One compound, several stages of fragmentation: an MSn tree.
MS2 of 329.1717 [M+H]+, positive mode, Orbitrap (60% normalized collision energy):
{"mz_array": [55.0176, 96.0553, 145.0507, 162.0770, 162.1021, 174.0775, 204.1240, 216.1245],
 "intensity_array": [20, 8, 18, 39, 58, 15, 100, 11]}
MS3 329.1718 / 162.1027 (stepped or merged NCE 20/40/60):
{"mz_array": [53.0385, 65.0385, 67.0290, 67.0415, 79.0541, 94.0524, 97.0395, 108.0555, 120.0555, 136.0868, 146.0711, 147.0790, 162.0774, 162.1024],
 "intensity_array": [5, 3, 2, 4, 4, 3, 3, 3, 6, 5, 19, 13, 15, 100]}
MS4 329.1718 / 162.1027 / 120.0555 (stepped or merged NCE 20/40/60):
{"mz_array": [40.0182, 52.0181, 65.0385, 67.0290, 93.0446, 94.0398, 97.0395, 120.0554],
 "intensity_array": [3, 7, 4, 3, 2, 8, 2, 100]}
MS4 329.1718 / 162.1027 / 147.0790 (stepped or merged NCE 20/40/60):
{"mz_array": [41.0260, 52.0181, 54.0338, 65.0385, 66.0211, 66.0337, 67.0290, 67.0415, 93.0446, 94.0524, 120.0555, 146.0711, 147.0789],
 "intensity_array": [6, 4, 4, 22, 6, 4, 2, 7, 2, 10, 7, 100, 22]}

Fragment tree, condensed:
C16H21N6O2+, minus C7H9N3O2 gives C9H12N3+, minus C3H6 gives C6H6N3+
C16H21N6O2+, minus C7H9N3O2 gives C9H12N3+, minus CH3 gives C8H9N3+
What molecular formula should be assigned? C16H20N6O2
SMILES: C1C(C(=O)Nc2cc(C(C)C)nn2-c2ncccn2)CN1C(C)=O
